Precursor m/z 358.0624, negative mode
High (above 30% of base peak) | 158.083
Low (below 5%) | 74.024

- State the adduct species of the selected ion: [M-H]-
- Formulas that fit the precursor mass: C16H19Cl2NO4 (+1.6 ppm), C15H13N5O4S (+2.4 ppm), C15H16ClF2N3OS (+7.3 ppm); 119 CHNOPSFCl formulas within 10 ppm
- Elemental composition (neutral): C16H19Cl2NO4
- Assigned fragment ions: 158.083 C7H12NO3-
- Are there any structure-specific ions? 74.024 = glycinate
- Canonical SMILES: N(CC(=O)O)(C(=O)CCc1cccc(Cl)c1Cl)C1CCOCC1
- What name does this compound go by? 2-[3-(2,3-dichlorophenyl)-N-(oxan-4-yl)propanamido]acetic acid
- Which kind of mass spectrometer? Bruker timsTOF Pro 2
- CE: 60 eV
- Collision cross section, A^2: 184.4
